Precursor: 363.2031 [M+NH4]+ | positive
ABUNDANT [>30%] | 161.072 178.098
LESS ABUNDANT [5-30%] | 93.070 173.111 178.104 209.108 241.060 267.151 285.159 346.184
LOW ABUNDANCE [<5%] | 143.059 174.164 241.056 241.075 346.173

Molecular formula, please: C18H23N3O4
Report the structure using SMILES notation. NC(=O)N1CCc2ccc(NC(=O)C3(C(=O)O)CCCCCC3)cc21
Which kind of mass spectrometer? Bruker timsTOF Pro 2
Which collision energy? 20/40/60 eV combined
CCS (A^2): 190.3
